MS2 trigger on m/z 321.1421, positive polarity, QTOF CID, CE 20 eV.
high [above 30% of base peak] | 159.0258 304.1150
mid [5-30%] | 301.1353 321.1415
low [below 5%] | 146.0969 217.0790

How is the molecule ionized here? [M+H]+
Write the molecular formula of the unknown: C17H18F2N2O2
Please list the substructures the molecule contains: amide, primary amine, benzene ring, pyrrolidine, furan
Proposed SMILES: Cc1cc(C(F)F)oc1C(=O)N1CC(N)C(c2ccccc2)C1
